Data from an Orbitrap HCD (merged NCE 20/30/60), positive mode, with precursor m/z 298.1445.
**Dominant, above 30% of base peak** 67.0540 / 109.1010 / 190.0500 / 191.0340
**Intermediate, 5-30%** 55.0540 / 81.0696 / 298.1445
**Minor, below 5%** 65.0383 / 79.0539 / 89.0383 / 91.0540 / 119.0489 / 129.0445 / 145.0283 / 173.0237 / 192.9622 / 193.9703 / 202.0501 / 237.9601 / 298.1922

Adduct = [M+H-H2O]+
Formula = C18H21NO4
Groups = amide, alcohol, benzene ring
Smiles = c12ccccc1oc(=O)c(C(=O)NCC1(O)CCCCCC1)c2
